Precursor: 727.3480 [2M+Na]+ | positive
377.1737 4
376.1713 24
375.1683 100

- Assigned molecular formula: C21H24N2O3
- Ion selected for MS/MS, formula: C42H48N4NaO6+
- MS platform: Bruker timsTOF Pro 2
- Energy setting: 40 eV
- CCS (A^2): 269.2
